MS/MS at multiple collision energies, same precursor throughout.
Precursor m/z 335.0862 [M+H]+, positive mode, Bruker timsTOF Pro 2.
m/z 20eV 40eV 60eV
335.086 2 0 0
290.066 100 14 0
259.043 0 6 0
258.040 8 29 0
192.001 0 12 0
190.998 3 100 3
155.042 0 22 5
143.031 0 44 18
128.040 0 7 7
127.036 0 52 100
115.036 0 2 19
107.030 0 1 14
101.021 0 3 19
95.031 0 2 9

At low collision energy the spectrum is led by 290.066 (C12H14F2NO3S+); at high energy, 127.036 (C7H5F2+) takes over.
Formula: C13H16F2N2O4S
Smiles: COC1CC(C(N)=O)N(S(=O)(=O)c2cc(F)c(C)cc2F)C1
